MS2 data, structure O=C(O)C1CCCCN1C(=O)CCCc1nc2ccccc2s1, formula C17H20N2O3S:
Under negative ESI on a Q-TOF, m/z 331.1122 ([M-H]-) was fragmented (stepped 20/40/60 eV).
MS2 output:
30-100%: 128.071 [C6H10NO2-] 331.112 [C17H19N2O3S-]. 5-30%: 126.092 [C7H12NO-] 148.022 [C8H6NS-] 286.075 [C15H14N2O2S-].
Collision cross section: 251.2
